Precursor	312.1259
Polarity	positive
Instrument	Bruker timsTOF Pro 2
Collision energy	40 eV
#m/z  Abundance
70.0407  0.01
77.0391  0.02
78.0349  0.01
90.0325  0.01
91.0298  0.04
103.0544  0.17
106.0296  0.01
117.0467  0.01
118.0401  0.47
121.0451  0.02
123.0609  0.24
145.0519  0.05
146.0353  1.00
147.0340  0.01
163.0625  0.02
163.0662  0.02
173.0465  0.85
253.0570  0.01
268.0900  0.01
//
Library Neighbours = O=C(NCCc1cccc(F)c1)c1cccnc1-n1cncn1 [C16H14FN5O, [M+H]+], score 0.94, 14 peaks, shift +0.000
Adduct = [M+H]+
Neutral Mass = 311.1182
Formula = C16H14FN5O
Precursor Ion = C16H15FN5O+
Fragments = 173.0465 C8H5N4O+; 123.0609 C8H8F+; 103.0544 C8H7+
Smiles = n1cncn1-c1ncccc1C(=O)NCCc1ccc(F)cc1
Name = N-[2-(4-fluorophenyl)ethyl]-2-(1H-1,2,4-triazol-1-yl)pyridine-3-carboxamide
